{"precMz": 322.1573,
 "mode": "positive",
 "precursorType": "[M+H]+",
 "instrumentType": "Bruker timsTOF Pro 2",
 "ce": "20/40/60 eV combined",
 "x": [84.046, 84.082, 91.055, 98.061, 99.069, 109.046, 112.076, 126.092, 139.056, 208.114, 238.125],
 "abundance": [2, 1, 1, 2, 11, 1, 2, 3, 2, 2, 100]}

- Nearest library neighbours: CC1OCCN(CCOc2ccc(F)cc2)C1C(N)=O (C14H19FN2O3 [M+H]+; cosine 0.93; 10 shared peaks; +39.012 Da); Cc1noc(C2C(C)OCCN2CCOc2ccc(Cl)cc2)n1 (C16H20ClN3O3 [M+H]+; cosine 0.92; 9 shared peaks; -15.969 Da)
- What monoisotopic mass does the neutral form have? 321.1489
- Formulas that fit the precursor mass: C15H25ClFNO3 (-2.1 ppm), C16H23N3O2S (-3.3 ppm), C16H20FN3O3 (+3.6 ppm), C16H20F5N (-4.9 ppm), C24H19N (-5.4 ppm); 36 CHNOPSFCl formulas within 10 ppm
- Molecular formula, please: C16H20FN3O3
- Annotate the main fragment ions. 238.125 C13H17FNO2+, 99.069 C5H9NO+
- Rings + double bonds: 8
- Substructure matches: tertiary amine, benzene ring, morpholine, aryl fluoride
- Structural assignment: Cc1noc(C2C(C)OCCN2CCOc2ccccc2F)n1
- Molecule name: (2R,3S)-4-[2-(2-fluorophenoxy)ethyl]-2-methyl-3-(3-methyl-1,2,4-oxadiazol-5-yl)morpholine
